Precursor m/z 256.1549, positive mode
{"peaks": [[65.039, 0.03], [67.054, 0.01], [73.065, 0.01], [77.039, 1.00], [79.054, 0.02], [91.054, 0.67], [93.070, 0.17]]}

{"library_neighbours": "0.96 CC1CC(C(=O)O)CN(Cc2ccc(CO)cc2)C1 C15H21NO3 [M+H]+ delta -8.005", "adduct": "[M+H]+", "formula": "C13H21NO4", "groups": "carboxylic acid; amide; alcohol", "smiles": "CC(C)(CO)C(=O)NC1CC2CC(C(=O)O)CC21", "instrument": "Bruker timsTOF Pro 2", "collision_energy": "60 eV", "ccs": "162.1"}
